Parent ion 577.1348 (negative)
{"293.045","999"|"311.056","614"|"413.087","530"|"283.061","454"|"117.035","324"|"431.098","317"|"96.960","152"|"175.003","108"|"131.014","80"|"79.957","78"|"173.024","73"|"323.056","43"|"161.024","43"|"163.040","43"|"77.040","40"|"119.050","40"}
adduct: [M-H]-
formula: C30H26O12
fragments: 413.087 C21H17O9-, 311.056 C17H11O6-, 293.045 C17H9O5-
diagnostic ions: 163.040 = coumarate
np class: Shikimates and Phenylpropanoids; Flavonoids; Flavones
smiles: O=C(C=Cc1ccc(O)cc1)OC1C(c2c(O)cc(O)c3c(=O)cc(-c4ccc(O)cc4)oc23)OC(CO)C(O)C1O
name: Vitexin 2''-O-p-coumarate
instrument: Orbitrap ID-X, MSn scans merged into one pseudo-MS2
collision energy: merged NCE 15/20/40/60
